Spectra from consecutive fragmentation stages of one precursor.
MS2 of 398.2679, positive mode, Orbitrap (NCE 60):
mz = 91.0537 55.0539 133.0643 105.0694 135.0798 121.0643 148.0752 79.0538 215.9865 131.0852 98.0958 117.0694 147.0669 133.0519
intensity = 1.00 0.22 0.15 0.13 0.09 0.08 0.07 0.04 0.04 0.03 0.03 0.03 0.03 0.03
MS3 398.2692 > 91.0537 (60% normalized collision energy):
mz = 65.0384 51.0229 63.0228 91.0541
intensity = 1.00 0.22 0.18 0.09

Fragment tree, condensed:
C25H36NO3+ -(C18H29NO3)-> C7H7+
ADDUCT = [M+H-H2O]+
FORMULA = C25H37NO4
CLASS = Benzene and substituted derivatives / Benzyl alcohols
SMILES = OCc1cc(C(O)CNCCCCCCOCCCCc2ccccc2)ccc1O
NAME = salmeterol
